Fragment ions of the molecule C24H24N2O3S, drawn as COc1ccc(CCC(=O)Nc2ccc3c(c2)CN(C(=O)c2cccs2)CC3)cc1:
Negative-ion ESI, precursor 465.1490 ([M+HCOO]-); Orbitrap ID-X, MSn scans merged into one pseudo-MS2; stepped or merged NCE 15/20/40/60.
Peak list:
TALL (> 30 %): 119.050 / 419.143
MEDIUM (5–30 %): 41.998 / 44.998 / 82.996 / 118.066 / 257.075
SHORT (≤ 5 %): 56.980 / 146.037 / 161.061 / 280.134 / 360.106
